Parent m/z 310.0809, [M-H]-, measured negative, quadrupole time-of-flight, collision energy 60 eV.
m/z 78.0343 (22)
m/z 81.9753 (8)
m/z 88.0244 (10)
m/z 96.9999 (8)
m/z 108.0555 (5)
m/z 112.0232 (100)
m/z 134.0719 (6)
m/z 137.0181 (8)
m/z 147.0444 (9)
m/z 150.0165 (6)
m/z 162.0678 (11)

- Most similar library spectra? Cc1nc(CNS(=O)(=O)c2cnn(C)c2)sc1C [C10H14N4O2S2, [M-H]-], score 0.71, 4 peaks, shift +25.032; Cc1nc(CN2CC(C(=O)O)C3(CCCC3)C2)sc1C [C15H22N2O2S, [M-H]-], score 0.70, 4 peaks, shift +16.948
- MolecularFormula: C12H17N5OS2
- Ion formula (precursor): C12H16N5OS2-
- Identify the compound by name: 1-(5-ethyl-1,3,4-thiadiazol-2-yl)-3-[(5-ethyl-1,3-thiazol-2-yl)methyl]-3-methylurea
- Structure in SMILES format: n1nc(NC(=O)N(C)Cc2ncc(CC)s2)sc1CC
